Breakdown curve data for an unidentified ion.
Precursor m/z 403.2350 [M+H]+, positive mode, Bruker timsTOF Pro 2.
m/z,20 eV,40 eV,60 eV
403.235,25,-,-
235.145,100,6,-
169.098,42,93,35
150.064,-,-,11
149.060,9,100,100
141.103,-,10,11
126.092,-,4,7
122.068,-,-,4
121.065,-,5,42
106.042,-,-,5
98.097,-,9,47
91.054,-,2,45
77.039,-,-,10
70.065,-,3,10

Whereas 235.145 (C13H19N2O2+) is the most intense fragment under gentle conditions, 149.060 (C9H9O2+) prevails under harsh ones.
Predicted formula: C21H30N4O4
Give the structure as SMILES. CCN1CCCC(NC(=O)N2CCN(C(=O)c3ccc(C)c(OC)c3)CC2)C1=O
Annotated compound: N-(1-ethyl-2-oxopiperidin-3-yl)-4-(3-methoxy-4-methylbenzoyl)piperazine-1-carboxamide
